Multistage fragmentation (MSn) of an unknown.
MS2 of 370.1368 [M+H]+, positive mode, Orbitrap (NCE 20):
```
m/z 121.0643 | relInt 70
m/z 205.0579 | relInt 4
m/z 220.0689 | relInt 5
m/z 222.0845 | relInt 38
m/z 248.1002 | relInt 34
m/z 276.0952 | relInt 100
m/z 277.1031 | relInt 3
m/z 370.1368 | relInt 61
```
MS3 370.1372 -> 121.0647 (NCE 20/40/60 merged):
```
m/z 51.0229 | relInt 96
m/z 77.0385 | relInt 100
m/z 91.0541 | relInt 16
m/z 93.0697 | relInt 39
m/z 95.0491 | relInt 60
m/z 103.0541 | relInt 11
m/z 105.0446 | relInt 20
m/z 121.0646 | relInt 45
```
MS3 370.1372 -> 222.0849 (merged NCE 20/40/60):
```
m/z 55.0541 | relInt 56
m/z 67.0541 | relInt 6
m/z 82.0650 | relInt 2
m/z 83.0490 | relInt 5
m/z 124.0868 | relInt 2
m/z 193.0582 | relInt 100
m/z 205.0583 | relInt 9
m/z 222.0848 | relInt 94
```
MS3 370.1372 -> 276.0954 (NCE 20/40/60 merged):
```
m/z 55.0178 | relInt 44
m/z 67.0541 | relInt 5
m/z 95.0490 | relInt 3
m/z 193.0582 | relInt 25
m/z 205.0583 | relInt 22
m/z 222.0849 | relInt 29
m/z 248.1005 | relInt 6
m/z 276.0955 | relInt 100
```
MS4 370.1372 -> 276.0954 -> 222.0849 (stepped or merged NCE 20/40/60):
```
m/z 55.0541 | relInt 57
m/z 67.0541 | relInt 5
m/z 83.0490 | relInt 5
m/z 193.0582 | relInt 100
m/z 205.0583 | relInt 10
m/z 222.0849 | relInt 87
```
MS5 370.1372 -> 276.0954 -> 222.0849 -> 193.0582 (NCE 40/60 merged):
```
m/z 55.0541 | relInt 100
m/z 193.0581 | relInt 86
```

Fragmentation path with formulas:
C17H19F3N3O3+ -(C9H10F3N3O2)-> C8H9O+
C17H19F3N3O3+ -(C9H8O2)-> C8H11F3N3O+
C17H19F3N3O3+ -(C6H6O)-> C11H13F3N3O2+ -(C3H2O)-> C8H11F3N3O+ -(CH3N)-> C7H8F3N2O+
FORMULA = C17H18F3N3O3
SMILES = CC(Oc1ccccc1)C(=O)N1CCCC(c2nnc(C(F)(F)F)o2)C1
